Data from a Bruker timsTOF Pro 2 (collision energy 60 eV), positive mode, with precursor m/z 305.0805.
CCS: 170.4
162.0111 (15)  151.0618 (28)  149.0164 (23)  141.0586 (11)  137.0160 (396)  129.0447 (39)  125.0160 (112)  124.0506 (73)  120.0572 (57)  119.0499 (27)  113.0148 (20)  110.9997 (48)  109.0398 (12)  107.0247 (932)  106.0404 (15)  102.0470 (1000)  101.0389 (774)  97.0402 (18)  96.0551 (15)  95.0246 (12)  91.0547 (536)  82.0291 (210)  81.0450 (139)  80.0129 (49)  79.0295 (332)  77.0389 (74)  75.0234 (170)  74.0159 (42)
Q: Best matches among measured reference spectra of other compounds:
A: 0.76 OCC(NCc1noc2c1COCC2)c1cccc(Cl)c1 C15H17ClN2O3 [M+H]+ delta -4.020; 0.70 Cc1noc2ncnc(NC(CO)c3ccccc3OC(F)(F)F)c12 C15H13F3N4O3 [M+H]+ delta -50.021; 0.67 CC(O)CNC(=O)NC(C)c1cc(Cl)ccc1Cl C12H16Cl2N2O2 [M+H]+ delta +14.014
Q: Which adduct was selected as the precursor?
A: [M+H]+
Q: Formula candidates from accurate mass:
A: C14H13ClN4O2 (+1.7 ppm), C7H15F2N4O5P (-5.2 ppm), C12H17FN2O2S2 (+5.5 ppm); 70 CHNOPSFCl formulas within 10 ppm
Q: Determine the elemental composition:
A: C14H13ClN4O2
Q: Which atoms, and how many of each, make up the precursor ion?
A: C14H14ClN4O2+
Q: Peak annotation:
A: 102.0470 C8H6+, 101.0389 C8H5+, 91.0547 C7H7+
Q: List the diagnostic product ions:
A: 125.0160 = chlorobenzyl; 91.0547 = benzyl/tropylium; 77.0389 = phenyl
Q: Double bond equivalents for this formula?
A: 10
Q: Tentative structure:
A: Cc1noc2ncnc(NC(CO)c3cccc(Cl)c3)c12
